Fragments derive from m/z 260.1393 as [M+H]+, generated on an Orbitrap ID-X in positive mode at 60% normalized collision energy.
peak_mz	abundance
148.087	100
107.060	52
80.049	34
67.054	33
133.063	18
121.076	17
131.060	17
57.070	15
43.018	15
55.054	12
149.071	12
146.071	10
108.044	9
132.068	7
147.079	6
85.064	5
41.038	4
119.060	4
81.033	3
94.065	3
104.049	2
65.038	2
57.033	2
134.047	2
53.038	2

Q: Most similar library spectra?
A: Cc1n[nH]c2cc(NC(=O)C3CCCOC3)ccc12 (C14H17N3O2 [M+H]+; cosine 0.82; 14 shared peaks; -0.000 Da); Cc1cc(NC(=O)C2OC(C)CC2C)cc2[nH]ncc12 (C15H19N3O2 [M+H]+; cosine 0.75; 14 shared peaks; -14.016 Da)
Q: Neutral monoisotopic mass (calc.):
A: 259.1321
Q: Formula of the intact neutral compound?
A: C14H17N3O2
Q: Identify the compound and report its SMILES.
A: c12ccc(NC(=O)C3CCOCC3)cc1n[nH]c2C
